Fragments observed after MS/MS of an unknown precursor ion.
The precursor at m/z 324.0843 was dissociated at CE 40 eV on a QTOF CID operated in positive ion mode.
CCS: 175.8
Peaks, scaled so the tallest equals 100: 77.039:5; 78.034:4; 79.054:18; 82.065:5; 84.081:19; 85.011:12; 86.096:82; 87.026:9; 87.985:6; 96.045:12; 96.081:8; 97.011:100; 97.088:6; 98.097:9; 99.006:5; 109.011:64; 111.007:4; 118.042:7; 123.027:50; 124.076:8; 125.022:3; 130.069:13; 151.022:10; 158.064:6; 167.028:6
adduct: [M+H]+
formula: C14H17N3O2S2
smiles: CCN(C(=O)CSc1nnc(Cc2cccs2)o1)C1CC1
